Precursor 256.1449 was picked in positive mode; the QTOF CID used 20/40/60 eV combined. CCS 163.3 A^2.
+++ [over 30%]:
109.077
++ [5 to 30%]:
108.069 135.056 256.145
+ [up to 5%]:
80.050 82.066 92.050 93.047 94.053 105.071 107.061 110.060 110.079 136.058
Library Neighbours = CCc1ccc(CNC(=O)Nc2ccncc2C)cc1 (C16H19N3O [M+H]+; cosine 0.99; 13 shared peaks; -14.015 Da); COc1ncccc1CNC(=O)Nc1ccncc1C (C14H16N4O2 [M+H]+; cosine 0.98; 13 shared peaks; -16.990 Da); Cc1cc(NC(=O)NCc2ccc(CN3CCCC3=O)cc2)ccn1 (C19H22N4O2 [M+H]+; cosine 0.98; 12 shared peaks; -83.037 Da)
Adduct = [M+H]+
Neutral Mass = 255.1372
Formula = C15H17N3O
Fragments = 135.056 C7H7N2O+; 109.077 C6H9N2+; 108.069 C6H8N2+; 93.047 C5H5N2+; 92.050 C6H6N+
Smiles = Cc1ccccc1CNC(=O)Nc1ccncc1C
